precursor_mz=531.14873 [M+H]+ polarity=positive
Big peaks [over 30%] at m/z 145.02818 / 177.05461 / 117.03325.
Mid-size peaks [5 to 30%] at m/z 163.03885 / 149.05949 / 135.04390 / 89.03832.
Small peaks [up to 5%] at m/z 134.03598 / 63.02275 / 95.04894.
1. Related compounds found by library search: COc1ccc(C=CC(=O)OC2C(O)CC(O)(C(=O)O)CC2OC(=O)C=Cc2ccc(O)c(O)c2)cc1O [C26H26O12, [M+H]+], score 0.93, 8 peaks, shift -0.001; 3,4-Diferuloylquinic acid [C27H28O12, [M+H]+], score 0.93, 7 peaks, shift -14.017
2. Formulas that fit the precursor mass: C26H26O12 (-1.8 ppm), C18H24ClF5N8OS (+2.3 ppm), C17H33F2O12PS (+3.0 ppm), C21H29ClFN6O3PS (-3.3 ppm), C14H29F3N6O8S2 (-4.9 ppm); 300 CHNOPSFCl formulas within 5 ppm
3. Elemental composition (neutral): C26H26O12
4. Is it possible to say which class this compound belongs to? Organooxygen compounds
5. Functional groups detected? carboxylic acid, ester, phenol, alcohol, methoxy, benzene ring
6. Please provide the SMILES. COc1cc(C=CC(=O)OC2CC(O)(C(=O)O)CC(O)C2OC(=O)C=Cc2ccc(O)c(O)c2)ccc1O
7. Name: 4-Caffeoyl-5-feruloylquinic acid
8. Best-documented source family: Rubiaceae
9. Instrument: Orbitrap ID-X
10. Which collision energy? NCE 60
